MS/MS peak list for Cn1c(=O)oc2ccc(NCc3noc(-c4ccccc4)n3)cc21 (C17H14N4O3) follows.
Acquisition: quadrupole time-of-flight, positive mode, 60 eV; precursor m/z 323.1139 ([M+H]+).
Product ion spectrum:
> 30 %: [77.0397; 92.0509; 120.0451; 149.0475; 177.0670]
5–30 %: [104.0503; 105.0348; 129.0461; 133.0775; 148.0404; 157.0633; 162.0433]
≤ 5 %: [90.0338; 105.0386; 121.0532; 143.0494; 150.0565; 164.0567; 175.0493]
